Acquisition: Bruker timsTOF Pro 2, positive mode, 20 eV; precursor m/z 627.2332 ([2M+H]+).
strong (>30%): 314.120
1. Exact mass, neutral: 313.1126
2. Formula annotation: C15H17F2NO4
3. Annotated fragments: 314.120 C15H18F2NO4+
